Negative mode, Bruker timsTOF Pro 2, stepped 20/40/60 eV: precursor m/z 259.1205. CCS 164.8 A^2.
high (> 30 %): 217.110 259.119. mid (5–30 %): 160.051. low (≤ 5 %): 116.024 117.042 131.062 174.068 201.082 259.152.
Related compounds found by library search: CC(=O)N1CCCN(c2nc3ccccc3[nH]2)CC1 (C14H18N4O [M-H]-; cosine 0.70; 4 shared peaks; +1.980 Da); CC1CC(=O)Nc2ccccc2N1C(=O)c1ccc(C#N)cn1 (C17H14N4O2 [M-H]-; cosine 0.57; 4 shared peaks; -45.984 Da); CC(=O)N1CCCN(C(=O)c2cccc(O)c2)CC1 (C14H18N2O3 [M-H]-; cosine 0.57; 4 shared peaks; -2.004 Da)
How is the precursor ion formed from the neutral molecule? [M-H]-
Monoisotopic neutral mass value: 260.1273
Which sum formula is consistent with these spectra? C13H16N4O2
Which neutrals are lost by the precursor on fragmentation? C2H2O (ketene) to 217.110
Predicted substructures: amide, pyridine
Molecular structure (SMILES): CC(=O)NC(C)(C)c1noc(-c2ccc(C)nc2)n1
What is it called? N-{2-[5-(6-methylpyridin-3-yl)-1,2,4-oxadiazol-3-yl]propan-2-yl}acetamide
